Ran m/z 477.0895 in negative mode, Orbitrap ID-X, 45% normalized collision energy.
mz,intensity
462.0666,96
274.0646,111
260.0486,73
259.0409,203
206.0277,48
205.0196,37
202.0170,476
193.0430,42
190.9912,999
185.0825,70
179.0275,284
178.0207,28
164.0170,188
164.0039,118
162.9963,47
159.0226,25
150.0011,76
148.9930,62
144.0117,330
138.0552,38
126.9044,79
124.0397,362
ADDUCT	[M-H]-
CANDIDATE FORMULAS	C20H22N4O6S2 (-2.7 ppm), C14H17F6N6O4P (+3.1 ppm), C21H28Cl2O6S (-3.3 ppm), C14H27ClF4N2O5S2 (-3.8 ppm); 231 CHNOPSFCl formulas within 5 ppm
FORMULA	C20H22N4O6S2
SMILES	COC(=O)c1cc(S(=O)(=O)N2CCCC2C(=O)Nc2nc3ccc(OC)cc3s2)cn1C
